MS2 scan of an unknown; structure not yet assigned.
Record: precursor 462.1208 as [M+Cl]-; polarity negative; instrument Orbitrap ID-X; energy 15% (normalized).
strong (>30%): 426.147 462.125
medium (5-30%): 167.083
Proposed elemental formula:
C20H21F4N3O3
Molecular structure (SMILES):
o1nc(NC(=O)NCC2(c3cc(F)cc(C(F)(F)F)c3)CC2)cc1C1CCOCC1
What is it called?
3-({1-[3-fluoro-5-(trifluoromethyl)phenyl]cyclopropyl}methyl)-1-[5-(oxan-4-yl)-1,2-oxazol-3-yl]urea
